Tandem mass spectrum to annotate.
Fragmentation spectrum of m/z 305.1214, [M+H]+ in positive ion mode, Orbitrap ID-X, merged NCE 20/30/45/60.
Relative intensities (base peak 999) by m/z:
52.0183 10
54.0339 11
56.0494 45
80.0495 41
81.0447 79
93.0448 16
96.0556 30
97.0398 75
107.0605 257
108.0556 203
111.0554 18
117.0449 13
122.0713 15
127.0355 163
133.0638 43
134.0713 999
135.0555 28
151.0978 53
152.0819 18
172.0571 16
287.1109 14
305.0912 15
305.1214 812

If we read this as [M+H]+, the neutral should be 305.1214 - 1.0073 = 304.1141 Da.
Exam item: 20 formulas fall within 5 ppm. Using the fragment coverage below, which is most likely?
C10H12N10O2 -1.1 ppm, 100%
C15H14F2N4O +1.8 ppm, 100%
C12H15F3N4O2 -1.9 ppm, 100%
C9H16N6O6 +3.3 ppm, 99%
C10H12N10O2 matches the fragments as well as C15H14F2N4O; still, the formula is C15H14F2N4O (+1.8 ppm, RDBE 10).
Here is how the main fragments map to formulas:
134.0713 C7H8N3+, loss of C8H7F2NO
127.0355 C7H5F2+, loss of C8H10N4O
108.0556 C5H6N3+, loss of C10H9F2NO
107.0605 C6H7N2+, loss of C9H8F2N2O
81.0447 C4H5N2+, loss of C11H10F2N2O
Which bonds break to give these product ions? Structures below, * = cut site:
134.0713 *C1CN(c2cnccn2)C1
127.0355 *Cc1ccc(F)cc1F
81.0447 *c1cnccn1
The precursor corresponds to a C15H14F2N4O species with structure C(=O)(Cc1ccc(F)cc1F)NC1CN(c2cnccn2)C1.
